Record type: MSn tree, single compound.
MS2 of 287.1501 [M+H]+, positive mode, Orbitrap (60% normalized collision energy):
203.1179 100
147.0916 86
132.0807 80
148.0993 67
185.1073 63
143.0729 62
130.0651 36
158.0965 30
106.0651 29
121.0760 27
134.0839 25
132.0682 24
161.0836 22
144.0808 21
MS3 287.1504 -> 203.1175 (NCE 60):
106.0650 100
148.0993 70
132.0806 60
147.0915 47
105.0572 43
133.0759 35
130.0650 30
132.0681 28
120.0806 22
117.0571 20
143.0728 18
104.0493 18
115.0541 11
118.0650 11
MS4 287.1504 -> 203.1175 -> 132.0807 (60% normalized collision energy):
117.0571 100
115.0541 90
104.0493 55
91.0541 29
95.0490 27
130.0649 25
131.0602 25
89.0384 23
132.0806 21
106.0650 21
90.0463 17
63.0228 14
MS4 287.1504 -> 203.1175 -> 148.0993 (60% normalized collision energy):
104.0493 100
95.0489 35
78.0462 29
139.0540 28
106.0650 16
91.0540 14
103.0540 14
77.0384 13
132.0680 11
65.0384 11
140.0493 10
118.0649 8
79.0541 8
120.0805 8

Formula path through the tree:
C15H19N4O2+ -(C3H4N2O)-> C12H15N2O+ -(C3H5NO)-> C9H10N+
C15H19N4O2+ -(C3H4N2O)-> C12H15N2O+ -(C3H3O)-> C9H12N2+
1. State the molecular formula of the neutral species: C15H18N4O2
2. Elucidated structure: Cc1noc(C(C)Nc2ccc3c(c2)CCCC(=O)N3)n1
